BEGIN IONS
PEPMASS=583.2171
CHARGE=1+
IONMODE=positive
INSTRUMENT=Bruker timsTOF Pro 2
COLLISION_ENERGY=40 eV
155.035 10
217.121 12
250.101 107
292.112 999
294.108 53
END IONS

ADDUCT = [2M+H]+
NEUTRAL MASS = 291.1041
FORMULA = C14H17N3O2S
PRECURSOR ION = C28H35N6O4S2+
GROUPS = amide; pyrrolidine; thiazole
SMILES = CC(=O)N1CCC(c2nc(-c3c(C)noc3C)cs2)C1
